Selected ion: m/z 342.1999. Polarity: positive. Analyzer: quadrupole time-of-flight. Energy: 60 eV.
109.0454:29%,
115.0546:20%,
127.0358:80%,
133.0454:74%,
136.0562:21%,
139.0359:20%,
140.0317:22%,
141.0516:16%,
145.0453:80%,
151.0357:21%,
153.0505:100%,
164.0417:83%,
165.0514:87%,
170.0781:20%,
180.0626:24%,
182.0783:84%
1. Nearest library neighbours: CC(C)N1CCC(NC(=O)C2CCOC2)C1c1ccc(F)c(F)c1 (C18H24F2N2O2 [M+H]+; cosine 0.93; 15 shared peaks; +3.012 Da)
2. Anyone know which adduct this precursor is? [M+H]+
3. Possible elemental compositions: C19H29ClFNO (+1.3 ppm), C17H25F2N3O2 (+3.3 ppm), C22H25F2N (-8.4 ppm), C12H28FN5O3S (+8.6 ppm), C17H31N3S2 (-9.7 ppm); 29 CHNOPSFCl formulas within 10 ppm
4. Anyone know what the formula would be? C17H25F2N3O2
5. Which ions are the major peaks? 182.0783 C10H10F2N+, 180.0626 C10H8F2N+, 165.0514 C10H7F2+, 153.0505 C9H7F2+, 151.0357 C9H5F2+, 145.0453 C10H6F+, 140.0317 C7H4F2N+, 127.0358 C7H5F2+
6. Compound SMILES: CC(C)N1CCC(NC(=O)NCCCO)C1c1ccc(F)c(F)c1
